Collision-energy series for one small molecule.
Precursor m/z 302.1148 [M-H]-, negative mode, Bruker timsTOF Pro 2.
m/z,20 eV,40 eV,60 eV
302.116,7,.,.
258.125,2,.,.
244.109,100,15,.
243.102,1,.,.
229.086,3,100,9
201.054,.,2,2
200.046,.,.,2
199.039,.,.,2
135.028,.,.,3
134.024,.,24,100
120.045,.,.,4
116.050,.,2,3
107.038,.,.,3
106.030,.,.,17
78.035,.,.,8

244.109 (C13H14N3O2-) rules the low-energy spectrum, and 134.024 (C7H4NO2-) rules the high-energy one.
{"fragments": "244.109 C13H14N3O2-, 134.024 C7H4NO2-, 106.030 C6H4NO-", "formula": "C15H17N3O4", "smiles": "CCn1ccc(C(=O)N(C)c2ccc(OCC(=O)O)cc2)n1"}
